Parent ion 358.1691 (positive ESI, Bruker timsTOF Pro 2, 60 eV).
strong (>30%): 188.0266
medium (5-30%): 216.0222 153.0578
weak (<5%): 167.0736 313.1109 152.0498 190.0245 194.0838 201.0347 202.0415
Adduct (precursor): [M+H]+. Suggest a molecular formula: C20H24ClN3O. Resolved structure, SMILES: N1(C(=O)c2cc(-c3ccccn3)ccc2Cl)CCCCC1CN(C)C.
